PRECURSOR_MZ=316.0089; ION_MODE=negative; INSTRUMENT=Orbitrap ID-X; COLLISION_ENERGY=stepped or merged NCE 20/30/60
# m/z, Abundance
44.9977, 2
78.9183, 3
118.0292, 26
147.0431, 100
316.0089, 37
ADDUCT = [M-H]-
NEUTRAL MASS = 317.0164
FORMULA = C14H12BrN3O
SMILES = Brc1ccc(CNc2cc(-c3ccco3)[nH]n2)cc1
